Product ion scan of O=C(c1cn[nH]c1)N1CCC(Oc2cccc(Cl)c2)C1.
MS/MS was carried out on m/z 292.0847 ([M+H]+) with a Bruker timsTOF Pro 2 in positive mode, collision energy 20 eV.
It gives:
Strong: 95.0244 [C4H3N2O+] 198.0685 [C10H13ClNO+] 292.0852 [C14H15ClN3O2+]
Medium: 70.0657 [C4H8N+] 164.0820 [C8H10N3O+]
